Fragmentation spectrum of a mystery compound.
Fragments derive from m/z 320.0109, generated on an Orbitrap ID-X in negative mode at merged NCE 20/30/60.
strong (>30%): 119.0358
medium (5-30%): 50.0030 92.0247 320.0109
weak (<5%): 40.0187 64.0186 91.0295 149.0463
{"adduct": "[M-H]-", "formula": "C13H9Cl2N5O", "smiles": "O=C(NCc1ccc(Cl)cc1Cl)c1ccc2nncn2n1"}
